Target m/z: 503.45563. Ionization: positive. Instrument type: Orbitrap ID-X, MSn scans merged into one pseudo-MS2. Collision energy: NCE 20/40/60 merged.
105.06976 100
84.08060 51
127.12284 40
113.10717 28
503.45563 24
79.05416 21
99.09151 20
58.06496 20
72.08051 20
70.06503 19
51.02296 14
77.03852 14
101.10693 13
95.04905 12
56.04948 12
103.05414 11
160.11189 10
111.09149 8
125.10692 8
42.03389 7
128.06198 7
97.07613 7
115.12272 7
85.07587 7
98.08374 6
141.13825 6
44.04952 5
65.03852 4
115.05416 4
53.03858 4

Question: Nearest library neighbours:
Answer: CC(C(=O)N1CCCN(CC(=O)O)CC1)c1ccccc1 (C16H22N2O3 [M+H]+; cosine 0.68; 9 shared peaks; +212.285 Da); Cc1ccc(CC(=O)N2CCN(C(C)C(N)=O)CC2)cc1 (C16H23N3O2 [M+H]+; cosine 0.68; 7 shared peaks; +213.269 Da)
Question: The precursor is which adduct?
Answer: [M+H]+
Question: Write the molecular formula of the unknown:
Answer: C28H54N8
Question: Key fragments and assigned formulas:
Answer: 105.06976 C8H9+, 103.05414 C8H7+, 79.05416 C6H7+, 77.03852 C6H5+
Question: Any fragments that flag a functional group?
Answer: 77.03852 = phenyl
Question: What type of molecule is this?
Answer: Phenylmethylamines
Question: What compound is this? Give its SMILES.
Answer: c1cc(CN2CCCNCCNCCCNCC2)ccc1CN1CCCNCCNCCCNCC1
Question: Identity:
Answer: Plerixafor
